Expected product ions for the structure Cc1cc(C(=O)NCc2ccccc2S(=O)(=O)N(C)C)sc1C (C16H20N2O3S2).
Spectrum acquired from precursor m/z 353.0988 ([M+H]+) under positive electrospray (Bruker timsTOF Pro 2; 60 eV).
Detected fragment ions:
67.0542 [16%] 77.0385 [4%][C6H5+] 78.0454 [2%][C6H6+] 111.0263 [6%][C6H7S+] 139.0216 [100%][C7H7OS+] 141.0178 [5%]
CCS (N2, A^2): 180.9
